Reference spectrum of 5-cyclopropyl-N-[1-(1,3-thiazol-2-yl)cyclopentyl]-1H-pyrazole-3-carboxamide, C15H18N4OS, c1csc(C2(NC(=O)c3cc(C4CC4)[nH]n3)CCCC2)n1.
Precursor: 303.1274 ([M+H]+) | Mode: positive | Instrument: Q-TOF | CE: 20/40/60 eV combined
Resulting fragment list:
86.0070:12% [C3H4NS+]  124.0222:3% [C6H6NS+]  135.0564:12% [C7H7N2O+]  150.0380:2% [C8H8NS+]  152.0547:100% [C8H10NS+]  303.1278:4% [C15H19N4OS+]
CCS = 171.9
